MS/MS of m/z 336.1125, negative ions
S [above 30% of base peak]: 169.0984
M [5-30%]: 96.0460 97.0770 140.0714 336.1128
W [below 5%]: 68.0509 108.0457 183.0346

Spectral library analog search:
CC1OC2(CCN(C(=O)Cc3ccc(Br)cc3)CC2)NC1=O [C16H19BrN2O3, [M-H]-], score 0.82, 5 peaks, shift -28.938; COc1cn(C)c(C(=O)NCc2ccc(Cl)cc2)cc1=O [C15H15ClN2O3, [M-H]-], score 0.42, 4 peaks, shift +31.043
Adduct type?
[M-H]-
Computed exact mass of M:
337.1193
Molecular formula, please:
C16H20ClN3O3
State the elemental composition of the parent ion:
C16H19ClN3O3-
Functional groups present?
lactam, urea, benzene ring, piperidine, aryl chloride
Resolved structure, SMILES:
c1(CNC(=O)N2CCC3(CC2)NC(=O)C(C)O3)ccccc1Cl
Instrument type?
Bruker timsTOF Pro 2
Energy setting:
20/40/60 eV combined
CCS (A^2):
181.3
